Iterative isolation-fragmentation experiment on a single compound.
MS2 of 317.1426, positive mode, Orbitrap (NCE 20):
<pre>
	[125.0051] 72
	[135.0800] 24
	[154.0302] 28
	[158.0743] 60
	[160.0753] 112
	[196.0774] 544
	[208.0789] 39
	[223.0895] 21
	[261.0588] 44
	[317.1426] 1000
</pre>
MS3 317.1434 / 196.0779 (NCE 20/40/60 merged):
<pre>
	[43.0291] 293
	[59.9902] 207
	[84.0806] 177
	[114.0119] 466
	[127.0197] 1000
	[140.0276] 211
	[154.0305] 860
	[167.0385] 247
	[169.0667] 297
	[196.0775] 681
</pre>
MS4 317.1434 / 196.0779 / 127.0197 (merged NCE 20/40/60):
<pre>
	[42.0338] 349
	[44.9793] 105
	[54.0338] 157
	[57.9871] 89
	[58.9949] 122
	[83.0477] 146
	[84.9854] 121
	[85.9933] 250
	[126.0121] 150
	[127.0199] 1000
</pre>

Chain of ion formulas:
C16H21N4OS+, minus C8H9O gives C8H12N4S+
1. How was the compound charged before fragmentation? [M+H]+
2. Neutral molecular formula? C16H20N4OS
3. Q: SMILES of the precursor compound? CCCCc1nnc2sc(COc3ccc(C)c(C)c3)nn12
